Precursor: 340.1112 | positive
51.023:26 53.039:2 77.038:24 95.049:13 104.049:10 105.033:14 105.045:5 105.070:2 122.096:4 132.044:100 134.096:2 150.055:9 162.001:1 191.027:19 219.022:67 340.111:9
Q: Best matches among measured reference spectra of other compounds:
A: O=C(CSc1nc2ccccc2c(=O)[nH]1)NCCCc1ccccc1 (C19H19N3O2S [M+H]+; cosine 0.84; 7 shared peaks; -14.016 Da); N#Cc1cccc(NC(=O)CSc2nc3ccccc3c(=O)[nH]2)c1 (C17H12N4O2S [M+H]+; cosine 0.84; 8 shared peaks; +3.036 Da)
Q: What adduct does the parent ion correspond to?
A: [M+H]+
Q: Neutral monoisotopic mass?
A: 339.1041
Q: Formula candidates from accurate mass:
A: C17H19ClFNO3 (+0.5 ppm), C18H17N3O2S (-0.7 ppm), C10H19ClFN7OS (-1.5 ppm), C7H17ClF3N7O3 (+1.7 ppm), C12H19ClF5NO2 (+4.4 ppm); 37 CHNOPSFCl formulas within 5 ppm
Q: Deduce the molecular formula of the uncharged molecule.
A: C18H17N3O2S
Q: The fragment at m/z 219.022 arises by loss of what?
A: C8H11N
Q: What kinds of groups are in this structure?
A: amide, thioether, benzene ring, pyrimidine
Q: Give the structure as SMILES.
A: Cc1cccc(C)c1NC(=O)CSc1nc(=O)c2ccccc2[nH]1
Q: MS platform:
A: Orbitrap ID-X, MSn scans merged into one pseudo-MS2
Q: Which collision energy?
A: NCE 15/20/40/60 merged
